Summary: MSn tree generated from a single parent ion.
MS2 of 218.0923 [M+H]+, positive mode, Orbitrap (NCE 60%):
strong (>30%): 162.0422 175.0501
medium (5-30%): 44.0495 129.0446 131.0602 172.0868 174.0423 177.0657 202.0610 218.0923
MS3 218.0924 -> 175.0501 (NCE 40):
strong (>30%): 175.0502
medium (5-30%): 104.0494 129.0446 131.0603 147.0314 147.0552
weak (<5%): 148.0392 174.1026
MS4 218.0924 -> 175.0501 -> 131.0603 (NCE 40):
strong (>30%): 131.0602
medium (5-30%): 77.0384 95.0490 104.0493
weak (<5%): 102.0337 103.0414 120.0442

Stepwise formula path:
C11H12N3O2+ -(C2H5N)-> C9H7N2O2+ -(CO2)-> C8H7N2+
1. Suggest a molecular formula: C11H11N3O2
2. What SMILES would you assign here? CN(C)c1ncnc2cc(C(=O)O)ccc12
